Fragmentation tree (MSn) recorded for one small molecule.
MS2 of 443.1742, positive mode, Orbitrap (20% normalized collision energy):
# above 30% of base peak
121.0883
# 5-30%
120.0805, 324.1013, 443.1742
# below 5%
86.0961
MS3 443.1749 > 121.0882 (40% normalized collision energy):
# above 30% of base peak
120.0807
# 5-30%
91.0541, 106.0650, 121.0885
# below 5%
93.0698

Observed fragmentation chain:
C22H27N4O4S+ -(C14H16N3O4S)-> C8H11N+
What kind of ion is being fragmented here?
[M+H]+
Which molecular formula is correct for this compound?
C22H26N4O4S
Record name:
N,2-DIMETHYL-N-(4-METHYLPHENYL)-5-[4-(PIPERIDINE-1-CARBONYL)-1H-PYRAZOL-5-YL]FURAN-3-SULFONAMIDE
Annotation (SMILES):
Cc1ccc(N(C)S(=O)(=O)c2cc(-c3[nH]ncc3C(=O)N3CCCCC3)oc2C)cc1
